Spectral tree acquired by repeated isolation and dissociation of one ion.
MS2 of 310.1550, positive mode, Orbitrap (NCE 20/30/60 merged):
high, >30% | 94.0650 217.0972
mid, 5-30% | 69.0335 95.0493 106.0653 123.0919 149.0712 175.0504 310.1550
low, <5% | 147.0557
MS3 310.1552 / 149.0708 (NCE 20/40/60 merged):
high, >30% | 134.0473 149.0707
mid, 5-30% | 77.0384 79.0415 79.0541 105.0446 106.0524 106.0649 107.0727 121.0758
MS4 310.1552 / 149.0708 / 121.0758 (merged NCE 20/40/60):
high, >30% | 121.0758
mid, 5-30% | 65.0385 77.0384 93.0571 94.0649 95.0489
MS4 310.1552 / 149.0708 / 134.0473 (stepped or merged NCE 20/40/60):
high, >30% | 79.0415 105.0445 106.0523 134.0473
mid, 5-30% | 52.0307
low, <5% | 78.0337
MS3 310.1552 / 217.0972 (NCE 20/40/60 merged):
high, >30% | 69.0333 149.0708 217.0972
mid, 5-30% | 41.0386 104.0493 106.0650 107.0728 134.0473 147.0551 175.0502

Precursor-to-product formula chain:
C18H20N3O2+, minus C10H11NO gives C8H9N2O+, minus CO gives C7H9N2+
C18H20N3O2+, minus C10H11NO gives C8H9N2O+, minus CH3 gives C7H6N2O+
C18H20N3O2+, minus C6H7N gives C12H13N2O2+
Q: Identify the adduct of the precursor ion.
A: [M+H]+
Q: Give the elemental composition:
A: C18H19N3O2
Q: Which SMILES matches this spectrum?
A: c1ccc(NC(=O)Nc2ccccc2)c(C)c1NC(=O)C1CC1
